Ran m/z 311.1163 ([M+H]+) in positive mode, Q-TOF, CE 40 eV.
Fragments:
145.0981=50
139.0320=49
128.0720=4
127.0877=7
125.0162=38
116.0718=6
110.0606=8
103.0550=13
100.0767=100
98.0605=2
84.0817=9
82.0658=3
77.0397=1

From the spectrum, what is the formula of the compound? C15H19ClN2O3. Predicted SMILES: NC(=O)C1(O)CCCN(C(=O)CCc2ccc(Cl)cc2)C1.
